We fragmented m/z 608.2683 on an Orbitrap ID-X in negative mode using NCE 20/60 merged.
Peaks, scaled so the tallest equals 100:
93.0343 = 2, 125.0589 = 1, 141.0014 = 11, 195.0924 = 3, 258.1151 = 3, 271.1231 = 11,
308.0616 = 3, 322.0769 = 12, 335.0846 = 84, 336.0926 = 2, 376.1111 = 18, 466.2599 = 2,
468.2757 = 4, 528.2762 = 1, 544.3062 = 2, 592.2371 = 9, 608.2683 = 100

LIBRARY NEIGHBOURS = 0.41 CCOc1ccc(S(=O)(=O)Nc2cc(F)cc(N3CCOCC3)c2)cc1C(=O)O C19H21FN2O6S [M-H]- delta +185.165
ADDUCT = [M-H]-
CANDIDATE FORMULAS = C19H41F6N7O6S (+2.1 ppm), C35H39N5O3S (-2.9 ppm), C22H47Cl2FN7O5P (+3.0 ppm); 236 CHNOPSFCl formulas within 5 ppm
FORMULA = C35H39N5O3S
FRAGMENTS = 592.2371 C34H34N5O3S-; 335.0846 C19H15N2O2S-; 141.0014 C6H5O2S-
RDBE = 19
SMILES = CCn1c(CCCc2ccc(-c3ccc(NS(=O)(=O)c4ccccc4)cn3)cc2)nn(Cc2ccc(C(C)(C)C)cc2)c1=O
